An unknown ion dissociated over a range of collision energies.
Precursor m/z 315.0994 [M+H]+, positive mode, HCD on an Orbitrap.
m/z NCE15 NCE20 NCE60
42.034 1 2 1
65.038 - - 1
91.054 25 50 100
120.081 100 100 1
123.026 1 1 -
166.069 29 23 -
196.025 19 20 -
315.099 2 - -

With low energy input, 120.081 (C8H10N+) is the prominent product ion; with high energy input, 91.054 (C7H7+) is.
Formula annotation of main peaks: 196.025 C9H10NS2+; 166.069 C9H12NS+; 120.081 C8H10N+; 91.054 C7H7+
Formula: C17H18N2S2
Can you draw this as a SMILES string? S=C1SCN(Cc2ccccc2)CN1Cc1ccccc1
Identify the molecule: Sulbentine
